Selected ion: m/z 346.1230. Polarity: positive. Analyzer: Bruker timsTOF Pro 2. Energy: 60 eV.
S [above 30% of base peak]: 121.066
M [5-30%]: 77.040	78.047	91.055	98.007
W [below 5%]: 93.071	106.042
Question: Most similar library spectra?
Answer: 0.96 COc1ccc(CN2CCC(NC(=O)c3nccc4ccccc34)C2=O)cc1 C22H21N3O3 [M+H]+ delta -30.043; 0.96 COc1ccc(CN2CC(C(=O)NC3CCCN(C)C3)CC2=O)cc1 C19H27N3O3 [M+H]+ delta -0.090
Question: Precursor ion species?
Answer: [M+H]+
Question: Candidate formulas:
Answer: C17H19N3O3S (+2.9 ppm), C14H18ClF2N5O (-3.1 ppm), C10H20FN3O9 (-7.6 ppm); 72 CHNOPSFCl formulas within 10 ppm
Question: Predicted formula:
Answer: C17H19N3O3S
Question: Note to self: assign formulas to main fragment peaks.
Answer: 121.066 C8H9O+, 98.007 C4H4NS+, 91.055 C7H7+, 78.047 C6H6+, 77.040 C6H5+
Question: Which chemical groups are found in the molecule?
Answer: amide; lactam; methoxy; benzene ring; thiazole
Question: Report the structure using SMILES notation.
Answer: COc1ccc(CN2CC(C(=O)NCc3nccs3)CC2=O)cc1
